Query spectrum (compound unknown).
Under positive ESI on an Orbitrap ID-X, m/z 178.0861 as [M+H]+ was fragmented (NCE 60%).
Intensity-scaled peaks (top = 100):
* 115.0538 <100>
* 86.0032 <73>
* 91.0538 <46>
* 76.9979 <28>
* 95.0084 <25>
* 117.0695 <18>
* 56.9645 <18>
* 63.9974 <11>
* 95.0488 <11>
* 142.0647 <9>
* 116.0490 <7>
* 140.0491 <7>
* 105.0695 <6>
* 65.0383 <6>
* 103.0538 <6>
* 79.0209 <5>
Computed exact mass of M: 177.0790
Fragment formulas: 117.0695 C9H9+, 115.0538 C9H7+, 91.0538 C7H7+
Going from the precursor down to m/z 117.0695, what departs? CH3NO2
Neutral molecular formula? C10H11NO2
Compound: 1,2,3,4-tetrahydroisoquinoline-5-carboxylic acid
Structure, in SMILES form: O=C(O)c1cccc2c1CCNC2
